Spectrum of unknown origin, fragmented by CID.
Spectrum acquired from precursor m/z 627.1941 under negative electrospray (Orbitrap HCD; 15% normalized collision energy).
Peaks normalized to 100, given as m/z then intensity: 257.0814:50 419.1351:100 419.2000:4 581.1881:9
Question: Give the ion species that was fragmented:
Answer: [M+HCOO]-
Question: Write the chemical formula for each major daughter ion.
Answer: 581.1881 C27H33O14-, 419.1351 C21H23O9-, 257.0814 C15H13O4-
Question: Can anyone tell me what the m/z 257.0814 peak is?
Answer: C15H13O4-
Question: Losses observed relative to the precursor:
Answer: CH2O2 (formic acid from the adduct) to 581.1881
Question: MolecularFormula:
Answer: C27H34O14
Question: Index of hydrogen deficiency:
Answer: 11
Question: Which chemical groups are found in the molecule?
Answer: phenol, alcohol, methoxy, glycoside, benzene ring
Question: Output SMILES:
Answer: COc1cc(C=Cc2cc(O)cc(OC3OC(CO)C(O)C(O)C3O)c2)ccc1OC1OC(CO)C(O)C(O)C1O
Question: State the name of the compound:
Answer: Gnetifolin K
